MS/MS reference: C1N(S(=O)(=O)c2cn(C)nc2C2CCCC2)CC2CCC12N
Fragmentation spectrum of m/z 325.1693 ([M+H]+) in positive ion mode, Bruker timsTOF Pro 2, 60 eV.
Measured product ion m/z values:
<peaks>
71.0606: I = 56
92.0496: I = 45
95.0608: I = 51
133.0761: I = 85
136.0220: I = 64
141.0482: I = 53
148.0220: I = 73
151.0328: I = 100
</peaks>
CCS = 181.8
